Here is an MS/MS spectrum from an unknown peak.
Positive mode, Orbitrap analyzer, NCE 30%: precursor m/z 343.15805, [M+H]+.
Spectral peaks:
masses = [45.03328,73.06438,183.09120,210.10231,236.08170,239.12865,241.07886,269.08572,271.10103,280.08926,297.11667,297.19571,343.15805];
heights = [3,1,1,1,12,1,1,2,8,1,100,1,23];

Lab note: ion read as [M+H]+, so M = 343.15805 - 1.0073 = 342.1508 Da.
formula_candidates=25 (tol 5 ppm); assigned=C18H22N4OS; error=-1.9 ppm; rdbe=10
Main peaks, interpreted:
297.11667 C16H17N4S+, loss of ethanol (C2H6O)
271.10103 C14H15N4S+, loss of C4H8O
The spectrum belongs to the C18H22N4OS compound CCOCCSc1nnc(C)c2cnn(-c3ccc(C)c(C)c3)c12.
